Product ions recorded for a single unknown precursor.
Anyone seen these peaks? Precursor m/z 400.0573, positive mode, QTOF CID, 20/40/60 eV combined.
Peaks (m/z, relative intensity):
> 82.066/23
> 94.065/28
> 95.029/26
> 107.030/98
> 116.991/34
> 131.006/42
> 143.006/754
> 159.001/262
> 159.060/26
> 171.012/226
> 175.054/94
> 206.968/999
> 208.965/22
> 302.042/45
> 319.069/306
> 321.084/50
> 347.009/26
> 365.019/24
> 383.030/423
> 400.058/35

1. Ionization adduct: [M+H]+
2. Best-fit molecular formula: C13H19ClFN3O4S2
3. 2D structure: Cc1cc(S(=O)(=O)N2CCCC(CNS(N)(=O)=O)C2)c(Cl)cc1F
